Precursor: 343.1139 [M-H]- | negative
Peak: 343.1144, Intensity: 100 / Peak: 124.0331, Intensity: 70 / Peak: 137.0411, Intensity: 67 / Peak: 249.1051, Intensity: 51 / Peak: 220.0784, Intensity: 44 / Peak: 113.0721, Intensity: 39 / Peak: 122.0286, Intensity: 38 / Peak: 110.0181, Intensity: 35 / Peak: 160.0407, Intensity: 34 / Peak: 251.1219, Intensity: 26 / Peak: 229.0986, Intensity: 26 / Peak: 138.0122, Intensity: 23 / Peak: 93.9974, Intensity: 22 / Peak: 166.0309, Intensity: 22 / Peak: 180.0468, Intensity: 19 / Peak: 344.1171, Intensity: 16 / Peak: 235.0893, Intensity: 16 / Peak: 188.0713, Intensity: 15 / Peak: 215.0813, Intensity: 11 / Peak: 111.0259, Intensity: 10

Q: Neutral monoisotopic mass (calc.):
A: 344.1206
Q: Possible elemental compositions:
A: C15H21FN2O4S (+1.7 ppm), C17H22ClFO4 (+6.1 ppm), C15H18F2N2O5 (+8.1 ppm); 79 CHNOPSFCl formulas within 10 ppm
Q: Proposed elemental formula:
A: C15H21FN2O4S
Q: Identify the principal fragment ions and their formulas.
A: 249.1051 C13H14FN2O2-; 220.0784 C12H11FNO2-; 124.0331 C7H5FO-; 122.0286 C3H8NO2S-; 110.0181 C6H3FO-
Q: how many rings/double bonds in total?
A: 6
Q: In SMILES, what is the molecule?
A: CCS(=O)(=O)N(C)C1CCN(C(=O)c2ccc(O)cc2F)CC1
Q: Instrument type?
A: Bruker timsTOF Pro 2
Q: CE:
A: 40 eV
Q: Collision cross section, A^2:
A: 186.3
